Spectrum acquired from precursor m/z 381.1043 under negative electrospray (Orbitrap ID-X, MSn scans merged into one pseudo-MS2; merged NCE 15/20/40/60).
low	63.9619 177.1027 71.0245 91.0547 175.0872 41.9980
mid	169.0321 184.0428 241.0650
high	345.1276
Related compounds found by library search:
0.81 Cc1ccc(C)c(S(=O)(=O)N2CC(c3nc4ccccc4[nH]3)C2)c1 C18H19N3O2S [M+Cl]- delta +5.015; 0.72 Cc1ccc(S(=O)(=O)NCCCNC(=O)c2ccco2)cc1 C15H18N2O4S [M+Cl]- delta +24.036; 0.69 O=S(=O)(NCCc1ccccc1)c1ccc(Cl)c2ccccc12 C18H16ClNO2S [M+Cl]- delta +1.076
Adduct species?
[M+Cl]-
Formula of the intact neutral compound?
C18H22N2O3S
Formula, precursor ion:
C18H22ClN2O3S-
Determine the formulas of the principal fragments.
345.1276 C18H21N2O3S-; 241.0650 C10H13N2O3S-; 169.0321 C8H9O2S-; 63.9619 O2S-
Canonical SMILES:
Cc1ccc(C)c(S(=O)(=O)NCC(=O)NCCc2ccccc2)c1
